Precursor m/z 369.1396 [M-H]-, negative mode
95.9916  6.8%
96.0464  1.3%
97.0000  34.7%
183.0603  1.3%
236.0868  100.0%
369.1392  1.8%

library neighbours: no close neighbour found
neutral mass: 370.1463
candidate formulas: C19H22N4O2S (+1.4 ppm), C13H24F2N4O4S (-4.7 ppm), C12H19FN10OS (+5.6 ppm), C13H22ClF3N6O (-7.3 ppm); 91 CHNOPSFCl formulas within 10 ppm
formula: C19H22N4O2S
smiles: O=C(NCc1nc(CN2CCN3C(=O)CCC3C2)cs1)c1ccccc1
instrument: Bruker timsTOF Pro 2
collision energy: 40 eV
ccs: 201.6
